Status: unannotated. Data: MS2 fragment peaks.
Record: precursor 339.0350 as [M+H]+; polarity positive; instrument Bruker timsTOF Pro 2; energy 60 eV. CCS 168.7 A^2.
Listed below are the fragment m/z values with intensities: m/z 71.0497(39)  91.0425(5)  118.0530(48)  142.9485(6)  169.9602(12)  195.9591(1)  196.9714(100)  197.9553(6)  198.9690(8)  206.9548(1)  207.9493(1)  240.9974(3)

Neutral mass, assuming [M+H]+: 339.0350 - 1.0073 = 338.0277 Da.
Allowing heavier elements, C14H15BrN2O3 fits at +3.3 ppm (RDBE 8).
Given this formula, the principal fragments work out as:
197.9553 C7H5BrNO+, loss of C7H11NO2
196.9714 C7H6BrN2+, loss of C7H10O3
169.9602 C6H5BrN+, loss of C8H11NO3
71.0497 C4H7O+, loss of C10H9BrN2O2
Rough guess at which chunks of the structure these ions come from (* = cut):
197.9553 *C(=O)Nc1cc(Br)ccc1*
169.9602 *Nc1cc(Br)ccc1*
71.0497 *C1CCCO1
Identified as N-[5-bromo-2-(4,5-dihydro-1,3-oxazol-2-yl)phenyl]oxolane-2-carboxamide (C14H15BrN2O3); SMILES: O=C(Nc1cc(Br)ccc1C1=NCCO1)C1CCCO1
